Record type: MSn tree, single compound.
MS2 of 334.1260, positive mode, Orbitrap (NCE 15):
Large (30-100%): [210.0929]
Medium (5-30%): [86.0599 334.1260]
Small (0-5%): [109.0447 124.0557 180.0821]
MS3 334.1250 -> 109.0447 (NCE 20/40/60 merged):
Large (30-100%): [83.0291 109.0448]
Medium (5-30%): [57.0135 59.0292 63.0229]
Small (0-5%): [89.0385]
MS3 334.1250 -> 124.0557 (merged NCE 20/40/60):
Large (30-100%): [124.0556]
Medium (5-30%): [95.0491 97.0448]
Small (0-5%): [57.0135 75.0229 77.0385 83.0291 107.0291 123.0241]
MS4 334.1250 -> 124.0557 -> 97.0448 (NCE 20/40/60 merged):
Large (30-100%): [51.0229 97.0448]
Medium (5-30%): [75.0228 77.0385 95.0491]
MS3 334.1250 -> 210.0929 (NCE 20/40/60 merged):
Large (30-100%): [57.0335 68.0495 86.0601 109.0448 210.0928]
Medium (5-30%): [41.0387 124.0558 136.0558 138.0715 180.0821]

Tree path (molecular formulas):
C18H18F2NO3+ -(C11H12FNO3)-> C7H6F+
C18H18F2NO3+ -(C11H11FO3)-> C7H7FN+ -(CHN)-> C6H6F+
C18H18F2NO3+ -(C7H5FO)-> C11H13FNO2+
Fragmented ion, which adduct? [M+H]+. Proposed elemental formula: C18H17F2NO3. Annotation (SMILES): C1(c2ccc(F)cc2)OCC2(CO)COC(c3ccc(F)cc3)N12.
